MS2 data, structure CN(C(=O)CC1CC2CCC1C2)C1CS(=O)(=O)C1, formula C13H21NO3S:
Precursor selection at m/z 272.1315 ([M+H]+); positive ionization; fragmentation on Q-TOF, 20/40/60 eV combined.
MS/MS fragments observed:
95.086 , 0.17
109.102 , 1.00
113.084 , 0.17
136.043 , 0.28
137.097 , 0.47
178.124 , 0.29
207.163 , 0.14
272.132 , 0.18
CCS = 166.3
